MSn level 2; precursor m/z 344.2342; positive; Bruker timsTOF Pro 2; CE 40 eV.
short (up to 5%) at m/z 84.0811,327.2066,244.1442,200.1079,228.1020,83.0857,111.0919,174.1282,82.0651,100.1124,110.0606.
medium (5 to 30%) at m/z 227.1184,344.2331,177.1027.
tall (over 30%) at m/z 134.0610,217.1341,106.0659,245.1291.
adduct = [M+H]+
candidate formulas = C20H29N3O2 (+2.8 ppm), C10H27F2N9O2 (+3.9 ppm), C13H26FN9O (+7.3 ppm); 20 CHNOPSFCl formulas within 10 ppm
formula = C20H29N3O2
diagnostic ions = 84.0811 = tetrahydropyridinium (piperidine type)
smiles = NC(=O)c1ccc(CN2CCCC(C(=O)NC3CCCCC3)C2)cc1
